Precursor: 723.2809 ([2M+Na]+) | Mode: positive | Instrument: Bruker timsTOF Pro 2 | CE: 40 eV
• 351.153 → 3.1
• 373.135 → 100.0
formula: C15H21F3N2O4
precursor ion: C30H42F6N4NaO8+
